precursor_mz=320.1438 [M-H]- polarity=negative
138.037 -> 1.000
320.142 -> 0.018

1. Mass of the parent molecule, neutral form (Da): 321.1511
2. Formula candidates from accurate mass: C16H23N3O2S (-0.1 ppm), C14H17F2N7 (-0.9 ppm), C11H24ClN7S (+2.6 ppm), C11H18F3N7O (-4.4 ppm), C9H20FN9OS (+4.7 ppm); 15 CHNOPSFCl formulas within 5 ppm
3. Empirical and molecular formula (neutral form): C16H23N3O2S
4. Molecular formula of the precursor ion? C16H22N3O2S-
5. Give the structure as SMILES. Cc1ccc2c(c1)NC(=O)C(CC(=O)NCCCN(C)C)S2
6. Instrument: Orbitrap ID-X
7. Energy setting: NCE 15%
